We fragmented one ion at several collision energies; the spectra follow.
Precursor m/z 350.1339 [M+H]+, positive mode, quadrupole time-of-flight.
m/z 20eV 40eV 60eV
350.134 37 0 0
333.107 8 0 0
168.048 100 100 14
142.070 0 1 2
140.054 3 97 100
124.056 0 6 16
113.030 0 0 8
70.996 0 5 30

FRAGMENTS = 124.056 C7H7FN+
FORMULA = C17H20FN3O2S
SMILES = CCCc1nc(C)c(C(=O)N(CCC(N)=O)c2ccc(F)cc2)s1
